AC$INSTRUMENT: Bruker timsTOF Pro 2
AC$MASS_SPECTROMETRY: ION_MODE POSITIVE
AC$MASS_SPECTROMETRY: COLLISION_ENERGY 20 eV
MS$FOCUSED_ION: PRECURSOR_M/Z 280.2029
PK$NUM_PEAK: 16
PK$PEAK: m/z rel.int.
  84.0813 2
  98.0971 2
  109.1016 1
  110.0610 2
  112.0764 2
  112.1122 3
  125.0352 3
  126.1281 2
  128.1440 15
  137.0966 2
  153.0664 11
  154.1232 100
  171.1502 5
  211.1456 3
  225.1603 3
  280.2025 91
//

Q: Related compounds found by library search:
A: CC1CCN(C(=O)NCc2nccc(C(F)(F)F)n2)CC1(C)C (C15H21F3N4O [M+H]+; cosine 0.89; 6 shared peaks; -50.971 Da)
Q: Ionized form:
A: [M+H]+
Q: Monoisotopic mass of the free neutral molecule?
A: 279.1947
Q: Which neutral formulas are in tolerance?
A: C12H26FN3O3 (-0.7 ppm), C14H30ClNO2 (-3.2 ppm), C15H25N3O2 (+3.4 ppm), C12H29N3O2S (-8.7 ppm), C10H23F2N7 (-9.6 ppm); 9 CHNOPSFCl formulas within 10 ppm
Q: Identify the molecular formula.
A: C15H25N3O2
Q: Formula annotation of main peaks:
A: 171.1502 C9H19N2O+; 154.1232 C9H16NO+; 153.0664 C7H9N2O2+; 128.1440 C8H18N+; 125.0352 C5H5N2O2+
Q: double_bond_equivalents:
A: 5
Q: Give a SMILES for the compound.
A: CCc1cc(CNC(=O)N2CCCC(C)(C)CC2)on1
Q: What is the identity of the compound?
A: N-[(3-ethyl-1,2-oxazol-5-yl)methyl]-4,4-dimethylazepane-1-carboxamide
